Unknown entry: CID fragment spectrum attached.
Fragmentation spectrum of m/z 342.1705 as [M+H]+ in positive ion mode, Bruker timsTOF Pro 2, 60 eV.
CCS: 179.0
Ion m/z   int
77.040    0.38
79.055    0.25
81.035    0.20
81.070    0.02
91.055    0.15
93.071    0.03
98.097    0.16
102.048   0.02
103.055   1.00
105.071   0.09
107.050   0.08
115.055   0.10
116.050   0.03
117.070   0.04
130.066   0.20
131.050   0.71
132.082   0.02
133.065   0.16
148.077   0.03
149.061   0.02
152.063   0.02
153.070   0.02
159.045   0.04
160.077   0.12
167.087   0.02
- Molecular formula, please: C20H23NO4
- Tentative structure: C1CCC(c2ccco2)N(C(=O)CCc2ccccc2C(=O)O)CC1
